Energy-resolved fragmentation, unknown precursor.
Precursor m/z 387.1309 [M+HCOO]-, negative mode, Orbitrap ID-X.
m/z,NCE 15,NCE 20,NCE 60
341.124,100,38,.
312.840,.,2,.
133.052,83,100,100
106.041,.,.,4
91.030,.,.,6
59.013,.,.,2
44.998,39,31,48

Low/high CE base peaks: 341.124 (C17H17N4O4-) / 133.052 (C6H5N4-).
Q: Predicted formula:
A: C17H18N4O4
Q: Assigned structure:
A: Nc1ncnc2c1ccn2C1OC(C(O)c2ccccc2)C(O)C1O
